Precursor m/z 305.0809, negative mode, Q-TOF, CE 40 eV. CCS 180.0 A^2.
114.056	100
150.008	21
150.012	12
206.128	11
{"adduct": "[M-H]-", "formula": "C14H15ClN4O2", "fragments": "114.056 C5H8NO2-", "groups": "carboxylic acid, tertiary amine, benzene ring, pyrrolidine, aryl chloride", "smiles": "O=C(O)C1CCCN1Cc1cn(-c2ccc(Cl)cc2)nn1"}
